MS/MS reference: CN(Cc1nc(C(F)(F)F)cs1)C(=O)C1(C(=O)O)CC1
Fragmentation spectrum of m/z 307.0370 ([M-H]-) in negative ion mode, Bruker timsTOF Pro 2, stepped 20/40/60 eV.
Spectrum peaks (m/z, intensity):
|m/z|relative abundance [%]|assignment|
|-----|-----|-----|
|81.975|25|C3NS-|
|151.979|30|C4HF3NS-|
|203.043|12||
|209.053|15||
|223.034|30|C10H8FN2OS-|
|229.059|16||
|248.023|49|C9H7F3N2OS-|
|263.047|100|C10H10F3N2OS-|
Ion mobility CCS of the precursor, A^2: 175.8
